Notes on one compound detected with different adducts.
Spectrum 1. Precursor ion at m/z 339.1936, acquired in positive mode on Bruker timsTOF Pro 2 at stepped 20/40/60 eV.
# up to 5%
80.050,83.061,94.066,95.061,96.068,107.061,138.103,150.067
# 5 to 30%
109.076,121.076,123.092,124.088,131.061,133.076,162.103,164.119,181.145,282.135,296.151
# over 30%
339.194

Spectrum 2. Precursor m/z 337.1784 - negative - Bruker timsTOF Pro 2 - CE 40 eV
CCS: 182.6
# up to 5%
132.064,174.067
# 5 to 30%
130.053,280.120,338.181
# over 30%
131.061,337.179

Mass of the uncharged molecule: 338.1863 from 339.1936 as [M+H]+, 338.1857 from 337.1784 as [M-H]-.
Formula	C18H22N6O
Fragments	from the [M+H]+ precursor, 164.119 C9H14N3+, 131.061 C8H7N2+, 124.088 C6H10N3+, 123.092 C7H11N2+, 109.076 C6H9N2+
Smiles	CN1CC(NC(=O)Cc2ccc3[nH]ncc3c2)C(c2cncn2C)C1
